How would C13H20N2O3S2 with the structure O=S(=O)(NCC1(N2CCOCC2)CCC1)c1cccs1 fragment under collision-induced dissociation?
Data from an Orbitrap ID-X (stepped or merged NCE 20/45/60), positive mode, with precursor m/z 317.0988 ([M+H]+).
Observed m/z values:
strong (>30%): 146.9566 [C4H3O2S2+] 317.0991 [C13H21N2O3S2+]
medium (5-30%): 67.0539 [C5H7+] 88.0753 [C4H10NO+] 98.9896 126.0910 [C7H12NO+] 154.1224 [C9H16NO+] 230.0306 [C9H12NO2S2+]
weak (<5%): 70.0648 [C4H8N+] 82.0648 [C5H8N+] 82.9946 [C4H3S+] 166.0684
